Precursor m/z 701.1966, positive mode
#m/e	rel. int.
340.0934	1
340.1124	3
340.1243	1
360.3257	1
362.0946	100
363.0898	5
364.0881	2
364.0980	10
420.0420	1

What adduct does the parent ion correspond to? [2M+Na]+
What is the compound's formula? C18H17N3O2S
Deduce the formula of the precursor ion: C36H34N6NaO4S2+
MS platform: Bruker timsTOF Pro 2
Energy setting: 20 eV
CCS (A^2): 263.1
